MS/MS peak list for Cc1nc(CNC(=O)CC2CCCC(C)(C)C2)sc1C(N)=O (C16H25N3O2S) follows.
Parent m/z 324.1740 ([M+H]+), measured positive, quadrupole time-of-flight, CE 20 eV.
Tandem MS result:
{69.071, 3%} (C5H9+)
{83.086, 2%} (C6H11+)
{125.133, 10%} (C9H17+)
{153.128, 10%} (C10H17O+)
{155.028, 20%} (C6H7N2OS+)
{172.054, 100%} (C6H10N3OS+)
{324.175, 71%} (C16H26N3O2S+)
